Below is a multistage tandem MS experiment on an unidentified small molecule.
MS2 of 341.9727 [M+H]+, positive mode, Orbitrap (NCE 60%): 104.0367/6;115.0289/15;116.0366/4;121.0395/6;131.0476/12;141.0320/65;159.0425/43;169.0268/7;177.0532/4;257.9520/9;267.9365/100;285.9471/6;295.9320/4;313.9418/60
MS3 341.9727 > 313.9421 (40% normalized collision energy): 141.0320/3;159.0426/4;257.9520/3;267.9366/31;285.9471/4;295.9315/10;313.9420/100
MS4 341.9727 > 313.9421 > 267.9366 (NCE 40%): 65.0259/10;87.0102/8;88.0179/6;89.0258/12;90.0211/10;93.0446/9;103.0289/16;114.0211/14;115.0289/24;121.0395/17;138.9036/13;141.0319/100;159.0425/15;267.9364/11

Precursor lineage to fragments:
C11H9IN3O2+ -(C2H4)-> C9H5IN3O2+ -(CH2O2)-> C8H3IN3+
formula: C11H8IN3O2
smiles: CCOC(=O)c1nc2c(C#N)cccn2c1I
